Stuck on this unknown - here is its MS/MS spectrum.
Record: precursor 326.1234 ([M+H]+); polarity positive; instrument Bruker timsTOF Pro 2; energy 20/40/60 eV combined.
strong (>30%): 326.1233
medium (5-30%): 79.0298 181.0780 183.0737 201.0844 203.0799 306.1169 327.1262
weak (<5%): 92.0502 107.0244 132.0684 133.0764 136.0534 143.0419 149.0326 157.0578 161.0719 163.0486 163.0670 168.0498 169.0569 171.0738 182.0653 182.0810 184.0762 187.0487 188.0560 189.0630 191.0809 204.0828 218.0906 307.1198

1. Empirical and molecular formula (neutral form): C14H14F3N5O
2. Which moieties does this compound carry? amide; piperidine; imidazole; trifluoromethyl
3. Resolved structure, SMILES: O=C(c1cnccn1)N1CCCC(c2ncc(C(F)(F)F)[nH]2)C1
